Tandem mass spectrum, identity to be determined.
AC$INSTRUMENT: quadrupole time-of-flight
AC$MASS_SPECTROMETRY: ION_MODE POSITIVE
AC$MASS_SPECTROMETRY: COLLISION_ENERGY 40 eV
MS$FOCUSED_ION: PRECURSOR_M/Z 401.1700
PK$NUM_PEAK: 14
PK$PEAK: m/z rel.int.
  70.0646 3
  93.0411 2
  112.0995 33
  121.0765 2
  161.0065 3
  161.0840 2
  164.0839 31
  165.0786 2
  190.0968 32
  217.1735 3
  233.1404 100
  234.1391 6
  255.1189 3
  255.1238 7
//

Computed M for [M+Na]+: 401.1700 - 22.9892 = 378.1808
Elemental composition C20H22N6O2 (+0.9 ppm, RDBE 13), picked from 83 formulas within 10 ppm.
Reading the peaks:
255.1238 C14H15N4O+, loss of C6H7N2NaO
233.1404 C12H17N4O+, loss of C8H5N2NaO
190.0968 C10H12N3O+, loss of C10H10N3NaO
112.0995 C6H12N2+, loss of C14H10N4NaO2
70.0646 C4H8N+, loss of C16H14N5NaO2
Q: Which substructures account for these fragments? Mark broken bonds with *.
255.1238 *N1CCN(C(C)c2nc(-c3ccccc3)no2)CC1
233.1404 *C(C)N1CCN(C(=O)c2cnc(C)cn2)CC1
190.0968 *CCN(CC*)C(=O)c1cnc(C)cn1
112.0995 *C(C)N1CCN(*)CC1
The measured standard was 2-methyl-5-{4-[1-(3-phenyl-1,2,4-oxadiazol-5-yl)ethyl]piperazine-1-carbonyl}pyrazine (C20H22N6O2), SMILES Cc1cnc(C(=O)N2CCN(C(C)c3nc(-c4ccccc4)no3)CC2)cn1.
